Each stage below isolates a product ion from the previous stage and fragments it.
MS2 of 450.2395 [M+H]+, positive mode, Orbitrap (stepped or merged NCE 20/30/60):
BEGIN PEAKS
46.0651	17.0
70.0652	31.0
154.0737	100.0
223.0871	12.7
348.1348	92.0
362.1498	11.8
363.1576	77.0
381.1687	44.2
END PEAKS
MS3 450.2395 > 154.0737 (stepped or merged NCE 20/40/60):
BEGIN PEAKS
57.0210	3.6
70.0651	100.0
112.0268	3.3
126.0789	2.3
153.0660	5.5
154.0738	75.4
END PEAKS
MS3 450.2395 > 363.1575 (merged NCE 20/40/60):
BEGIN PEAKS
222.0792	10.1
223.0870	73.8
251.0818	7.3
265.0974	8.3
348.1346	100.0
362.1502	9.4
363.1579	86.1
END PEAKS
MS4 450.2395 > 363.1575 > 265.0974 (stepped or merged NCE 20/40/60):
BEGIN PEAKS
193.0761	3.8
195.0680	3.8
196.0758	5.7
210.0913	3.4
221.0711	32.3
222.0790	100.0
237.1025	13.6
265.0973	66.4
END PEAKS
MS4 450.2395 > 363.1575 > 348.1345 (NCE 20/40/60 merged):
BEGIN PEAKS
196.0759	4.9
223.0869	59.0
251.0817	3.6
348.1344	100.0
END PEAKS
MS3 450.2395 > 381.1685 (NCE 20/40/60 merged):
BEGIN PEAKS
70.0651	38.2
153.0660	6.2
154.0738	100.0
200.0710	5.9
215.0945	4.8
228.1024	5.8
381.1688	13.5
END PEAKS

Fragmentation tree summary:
C26H32N3O4+ -(C19H22NO2)-> C7H10N2O2+
C26H32N3O4+ -(C5H9)-> C21H23N3O4+
formula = C26H31N3O4
class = Organoheterocyclic compounds > Indoles and derivatives > Pyrroloindoles
smiles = C=CC(C)(C)C12Nc3c(ccc4c3OC(C)(C)C=C4)C1(O)CC1C(=O)N3CCCC3C(=O)N12
